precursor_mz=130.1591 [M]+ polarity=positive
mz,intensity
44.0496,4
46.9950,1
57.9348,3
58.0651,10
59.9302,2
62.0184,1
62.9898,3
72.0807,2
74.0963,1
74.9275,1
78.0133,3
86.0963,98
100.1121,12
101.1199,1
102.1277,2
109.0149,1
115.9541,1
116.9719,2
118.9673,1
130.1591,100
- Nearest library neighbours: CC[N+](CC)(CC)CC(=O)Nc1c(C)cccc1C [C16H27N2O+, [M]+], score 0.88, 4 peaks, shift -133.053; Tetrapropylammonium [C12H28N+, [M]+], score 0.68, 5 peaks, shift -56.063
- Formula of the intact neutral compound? C8H20N+
- Neutral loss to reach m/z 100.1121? C2H6
- What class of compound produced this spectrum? Quaternary ammonium salts
- Resolved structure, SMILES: CC[N+](CC)(CC)CC
- Name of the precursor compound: Tetraethylammonium
- Reported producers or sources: Allium sativum
- Instrument: Orbitrap ID-X, MSn scans merged into one pseudo-MS2
- Collision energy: merged NCE 20/40/45/60
